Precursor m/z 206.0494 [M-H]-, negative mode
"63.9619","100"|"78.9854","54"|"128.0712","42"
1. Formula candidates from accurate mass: C5H7F2N5O2 (-0.5 ppm), C7H13NO4S (+0.7 ppm), C10H10ClN3 (+1.7 ppm), C6H11FN3O2P (-3.0 ppm), C7H11ClFN3O (-3.8 ppm)
2. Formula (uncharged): C7H13NO4S
3. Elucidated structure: CS(=O)(=O)N1CCCCC1C(=O)O
4. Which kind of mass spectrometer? Orbitrap ID-X
5. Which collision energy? NCE 60
